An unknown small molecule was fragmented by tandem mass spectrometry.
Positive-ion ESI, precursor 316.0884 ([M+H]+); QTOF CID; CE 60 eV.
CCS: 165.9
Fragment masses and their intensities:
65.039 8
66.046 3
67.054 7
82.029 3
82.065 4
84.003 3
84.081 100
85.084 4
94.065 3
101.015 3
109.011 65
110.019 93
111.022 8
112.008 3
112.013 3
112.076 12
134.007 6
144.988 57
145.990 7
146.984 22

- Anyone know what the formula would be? C13H18ClN3O2S
- Deduced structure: NC(=O)N1CCCC(C(=O)NCCc2ccc(Cl)s2)C1
- Name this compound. N3-[2-(5-chlorothiophen-2-yl)ethyl]piperidine-1,3-dicarboxamide
